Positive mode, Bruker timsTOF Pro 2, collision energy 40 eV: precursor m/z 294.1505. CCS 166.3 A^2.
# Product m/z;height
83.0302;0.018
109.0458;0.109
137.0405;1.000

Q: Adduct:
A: [M+H]+
Q: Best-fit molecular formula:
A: C16H20FNO3
Q: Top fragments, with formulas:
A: 137.0405 C8H6FO+; 109.0458 C7H6F+
Q: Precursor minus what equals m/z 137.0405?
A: C8H15NO2
Q: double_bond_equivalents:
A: 7
Q: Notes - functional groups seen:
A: carboxylic acid; amide; benzene ring; aryl fluoride
Q: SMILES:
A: Cc1ccc(C(=O)N2CCCC(CC(=O)O)CC2)c(F)c1
